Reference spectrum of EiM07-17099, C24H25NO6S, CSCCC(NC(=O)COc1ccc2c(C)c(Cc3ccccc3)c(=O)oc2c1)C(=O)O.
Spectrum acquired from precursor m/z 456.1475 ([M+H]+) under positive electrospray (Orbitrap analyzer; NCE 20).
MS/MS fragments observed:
{"ions": [[61.0104, 77, "C2H5S+"], [190.0531, 20, "C7H12NO3S+"], [272.0917, 28, "C15H14NO4+"], [318.0974, 34, "C16H16NO6+"], [362.1387, 100, "C22H20NO4+"], [408.1447, 67, "C23H22NO6+"], [410.1425, 23, "C23H24NO4S+"], [456.1479, 68, "C24H26NO6S+"]]}
